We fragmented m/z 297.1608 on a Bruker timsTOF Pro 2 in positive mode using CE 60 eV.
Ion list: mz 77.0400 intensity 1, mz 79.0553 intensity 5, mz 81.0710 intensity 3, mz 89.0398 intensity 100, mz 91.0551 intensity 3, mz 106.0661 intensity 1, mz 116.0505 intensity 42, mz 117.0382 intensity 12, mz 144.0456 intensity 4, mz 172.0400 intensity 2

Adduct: [M+H]+
Formula: C18H20N2O2
Smiles: O=C(c1ocnc1-c1ccccc1)N1CCCC2(CCC2)C1
